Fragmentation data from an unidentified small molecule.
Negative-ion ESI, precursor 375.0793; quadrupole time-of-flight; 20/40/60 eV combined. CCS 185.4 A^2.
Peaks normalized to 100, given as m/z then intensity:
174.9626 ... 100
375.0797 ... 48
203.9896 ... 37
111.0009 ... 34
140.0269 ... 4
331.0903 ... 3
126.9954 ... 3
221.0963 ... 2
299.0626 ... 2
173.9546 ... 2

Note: [M-H]- assumed; M = 375.0793 + 1.0073 = 376.0866 Da.
163 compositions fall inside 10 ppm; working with C15H21ClN2O5S (+1.6 ppm; RDBE 6).
Fragment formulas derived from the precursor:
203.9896 C7H7ClNO2S-, loss of C8H13NO3
174.9626 C6H4ClO2S-, loss of C9H16N2O3
111.0009 C6H4Cl-, loss of C9H16N2O5S
Q: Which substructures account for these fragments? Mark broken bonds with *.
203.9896 *c1ccc(S(=O)(=O)N(*)C)c(Cl)c1
174.9626 *c1ccc(S(*)(=O)=O)c(Cl)c1
111.0009 *c1ccc(*)c(Cl)c1
The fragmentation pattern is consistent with C(C1CC(OC)CN1C)N(C)S(=O)(=O)c1ccc(C(=O)O)cc1Cl, formula C15H21ClN2O5S.
